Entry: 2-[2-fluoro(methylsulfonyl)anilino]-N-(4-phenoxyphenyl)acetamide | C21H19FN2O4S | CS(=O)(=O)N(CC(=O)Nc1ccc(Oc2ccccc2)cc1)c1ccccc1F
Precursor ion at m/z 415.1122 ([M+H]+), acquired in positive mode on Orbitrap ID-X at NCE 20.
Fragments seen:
m/z 124.055 100% | 202.033 32% | 336.126 56% | 415.112 5%.
